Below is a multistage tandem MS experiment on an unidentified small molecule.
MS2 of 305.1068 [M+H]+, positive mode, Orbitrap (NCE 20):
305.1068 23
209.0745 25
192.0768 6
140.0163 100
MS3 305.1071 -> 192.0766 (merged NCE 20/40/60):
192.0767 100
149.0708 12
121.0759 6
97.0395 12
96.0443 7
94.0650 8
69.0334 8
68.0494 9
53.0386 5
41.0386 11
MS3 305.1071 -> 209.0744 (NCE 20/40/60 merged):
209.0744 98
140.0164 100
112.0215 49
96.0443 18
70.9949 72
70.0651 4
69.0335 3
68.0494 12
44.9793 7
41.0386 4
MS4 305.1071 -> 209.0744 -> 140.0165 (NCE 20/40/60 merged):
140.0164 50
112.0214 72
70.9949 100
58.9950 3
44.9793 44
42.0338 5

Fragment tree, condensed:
C14H17N4O2S+ -(C5H7NS)-> C9H10N3O2+
C14H17N4O2S+ -(C4H4N2O)-> C10H13N2OS+ -(C4H7N)-> C6H6NOS+
1. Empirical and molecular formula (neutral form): C14H16N4O2S
2. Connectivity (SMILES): Cc1nc(C)c(C(=O)N2CCC(Oc3cnccn3)C2)s1
